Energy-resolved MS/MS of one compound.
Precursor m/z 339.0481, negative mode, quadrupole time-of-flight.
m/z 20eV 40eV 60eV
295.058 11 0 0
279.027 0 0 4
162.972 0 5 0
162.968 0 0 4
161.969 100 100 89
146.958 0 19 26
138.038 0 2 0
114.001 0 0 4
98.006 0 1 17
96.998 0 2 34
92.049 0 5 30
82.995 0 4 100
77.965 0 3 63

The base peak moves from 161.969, C4H4NO2S2-, at the lowest energy to 82.995, C4H3S-, at the highest.
Adduct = [M-H]-
Fragments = 295.058 C13H15N2O2S2-; 161.969 C4H4NO2S2-; 146.958 C4H3O2S2-; 92.049 C6H6N-; 82.995 C4H3S-; 77.965 NO2S-
Formula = C14H16N2O4S2
Smiles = c1cc(C(C)(C)NS(=O)(=O)c2csc(C(=O)O)c2)cnc1C
Name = 4-{[2-(6-methylpyridin-3-yl)propan-2-yl]sulfamoyl}thiophene-2-carboxylic acid
